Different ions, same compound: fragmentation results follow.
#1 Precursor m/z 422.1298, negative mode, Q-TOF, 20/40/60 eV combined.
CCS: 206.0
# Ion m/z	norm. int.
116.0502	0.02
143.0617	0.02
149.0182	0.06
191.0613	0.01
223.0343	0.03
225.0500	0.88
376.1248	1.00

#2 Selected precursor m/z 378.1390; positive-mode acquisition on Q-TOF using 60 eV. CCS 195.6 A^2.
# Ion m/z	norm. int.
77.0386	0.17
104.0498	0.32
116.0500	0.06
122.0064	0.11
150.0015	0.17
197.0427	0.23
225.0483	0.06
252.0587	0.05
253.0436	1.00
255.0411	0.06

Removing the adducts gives 377.1316 from 422.1298 as [M+HCOO]-, 377.1317 from 378.1390 as [M+H]+.
FORMULA: C20H19N5OS
FRAGMENTS: from the [M+HCOO]- precursor, 376.1248 C20H18N5OS-; 225.0500 C13H9N2S-; 223.0343 C13H7N2S-; 149.0182 C7H5N2S-
SMILES: O=C(NCCCn1ccnc1)c1cn(-c2ccccc2)nc1-c1cccs1
NAME: N-[3-(1H-imidazol-1-yl)propyl]-1-phenyl-3-(thiophen-2-yl)-1H-pyrazole-4-carboxamide
